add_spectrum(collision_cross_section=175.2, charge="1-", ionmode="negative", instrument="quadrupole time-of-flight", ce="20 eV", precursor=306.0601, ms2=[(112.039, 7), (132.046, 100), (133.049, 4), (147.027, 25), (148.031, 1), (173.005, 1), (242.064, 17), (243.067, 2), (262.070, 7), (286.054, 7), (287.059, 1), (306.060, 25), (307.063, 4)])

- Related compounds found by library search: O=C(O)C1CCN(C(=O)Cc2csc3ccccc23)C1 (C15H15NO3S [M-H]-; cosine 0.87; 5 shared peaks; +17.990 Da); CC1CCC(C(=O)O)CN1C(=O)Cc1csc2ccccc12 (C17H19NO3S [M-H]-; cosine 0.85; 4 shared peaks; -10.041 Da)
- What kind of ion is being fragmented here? [M-H]-
- Monoisotopic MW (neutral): 307.0678
- What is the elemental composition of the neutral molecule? C15H14FNO3S
- Write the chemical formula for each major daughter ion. 286.054 C15H12NO3S-, 262.070 C14H13FNOS-, 242.064 C14H12NOS-, 147.027 C9H7S-, 132.046 C5H7FNO2-, 112.039 C5H6NO2-
- SMILES: O=C(Cc1csc2ccccc12)N1CCC(F)(C(=O)O)C1
